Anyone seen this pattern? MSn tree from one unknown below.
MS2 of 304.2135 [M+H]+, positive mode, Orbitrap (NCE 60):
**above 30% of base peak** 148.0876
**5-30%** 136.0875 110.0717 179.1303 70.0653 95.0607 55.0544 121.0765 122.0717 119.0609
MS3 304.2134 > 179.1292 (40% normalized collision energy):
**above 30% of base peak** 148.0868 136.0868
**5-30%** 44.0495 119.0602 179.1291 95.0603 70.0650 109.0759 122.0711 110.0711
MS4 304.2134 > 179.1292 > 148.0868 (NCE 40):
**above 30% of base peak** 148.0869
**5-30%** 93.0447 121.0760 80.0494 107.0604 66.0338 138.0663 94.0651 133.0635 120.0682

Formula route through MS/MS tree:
C16H26N5O+ -(C7H11NO)-> C9H15N4+ -(CH5N)-> C8H10N3+
{"formula": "C16H25N5O", "smiles": "Cc1ccc(N2CC(N(C)C(=O)NC3CCCCC3)C2)nn1"}
